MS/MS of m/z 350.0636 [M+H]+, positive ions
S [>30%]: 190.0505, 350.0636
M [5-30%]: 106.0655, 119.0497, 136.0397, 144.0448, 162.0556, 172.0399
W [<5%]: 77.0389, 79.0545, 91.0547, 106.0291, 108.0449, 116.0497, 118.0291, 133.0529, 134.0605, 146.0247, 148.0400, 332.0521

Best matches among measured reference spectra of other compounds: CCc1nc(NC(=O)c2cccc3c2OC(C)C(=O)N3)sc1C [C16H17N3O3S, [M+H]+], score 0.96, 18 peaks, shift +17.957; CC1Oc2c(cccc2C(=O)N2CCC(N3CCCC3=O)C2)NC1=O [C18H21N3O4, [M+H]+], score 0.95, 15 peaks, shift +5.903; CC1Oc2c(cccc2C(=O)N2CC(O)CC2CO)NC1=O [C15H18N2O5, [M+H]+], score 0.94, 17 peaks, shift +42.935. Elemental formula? C15H15N3O3S2. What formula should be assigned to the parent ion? C15H16N3O3S2+. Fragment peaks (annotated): 190.0505 C10H8NO3+, 172.0399 C10H6NO2+, 162.0556 C9H8NO2+, 144.0448 C9H6NO+, 136.0397 C7H6NO2+, 119.0497 C8H7O+, 106.0655 C7H8N+, 91.0547 C7H7+. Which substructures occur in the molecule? amide; lactam; thioether; benzene ring; thiazole. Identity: 2-methyl-N-[4-methyl-5-(methylsulfanyl)-1,3-thiazol-2-yl]-3-oxo-3,4-dihydro-2H-1,4-benzoxazine-8-carboxamide. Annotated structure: CSc1sc(NC(=O)c2cccc3c2OC(C)C(=O)N3)nc1C. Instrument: Bruker timsTOF Pro 2. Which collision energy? 20/40/60 eV combined. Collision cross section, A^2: 179.7.
